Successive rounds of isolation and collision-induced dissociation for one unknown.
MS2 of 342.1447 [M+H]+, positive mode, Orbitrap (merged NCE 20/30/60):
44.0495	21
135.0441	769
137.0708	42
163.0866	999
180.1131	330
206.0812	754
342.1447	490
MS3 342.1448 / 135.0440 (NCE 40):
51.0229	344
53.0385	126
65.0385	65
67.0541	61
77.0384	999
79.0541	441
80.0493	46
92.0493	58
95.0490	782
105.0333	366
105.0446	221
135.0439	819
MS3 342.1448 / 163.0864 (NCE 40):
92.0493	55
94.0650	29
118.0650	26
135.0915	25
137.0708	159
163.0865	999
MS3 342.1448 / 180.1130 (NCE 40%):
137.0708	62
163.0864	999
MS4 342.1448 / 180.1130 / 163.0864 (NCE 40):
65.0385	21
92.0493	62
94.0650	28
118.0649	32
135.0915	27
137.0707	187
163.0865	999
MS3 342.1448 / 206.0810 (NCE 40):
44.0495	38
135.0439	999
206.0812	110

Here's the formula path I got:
C18H20N3O4+, minus C10H13N3O2 gives C8H7O2+
C18H20N3O4+, minus C9H9NO3 gives C9H11N2O+
C18H20N3O4+, minus C9H6O3 gives C9H14N3O+, minus H3N gives C9H11N2O+
C18H20N3O4+, minus C7H8N2O gives C11H12NO3+
Formula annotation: C18H19N3O4
Annotation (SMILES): O=C(Cc1ccc2c(c1)OCO2)NCCn1nc2c(cc1=O)CCC2
